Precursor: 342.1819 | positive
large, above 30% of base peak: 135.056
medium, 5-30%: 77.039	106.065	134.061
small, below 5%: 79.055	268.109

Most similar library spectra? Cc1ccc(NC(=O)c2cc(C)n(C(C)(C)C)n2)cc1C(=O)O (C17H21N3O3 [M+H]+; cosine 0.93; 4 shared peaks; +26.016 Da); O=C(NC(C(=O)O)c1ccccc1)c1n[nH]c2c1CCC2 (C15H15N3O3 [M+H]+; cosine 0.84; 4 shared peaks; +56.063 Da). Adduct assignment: [M+H]+. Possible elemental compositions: C13H29Cl2N5O (-0.9 ppm), C16H24FN3O4 (-1.4 ppm), C19H23N3O3 (+2.0 ppm), C19H23F4N (-6.0 ppm); 42 CHNOPSFCl formulas within 10 ppm. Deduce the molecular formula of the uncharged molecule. C19H23N3O3. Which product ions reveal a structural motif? 77.039 = phenyl. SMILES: Cc1ccc(C(=O)O)cc1NC(=O)c1cc(C2CC2)n(C(C)(C)C)n1. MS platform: Bruker timsTOF Pro 2. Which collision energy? 40 eV. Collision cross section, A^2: 185.0.
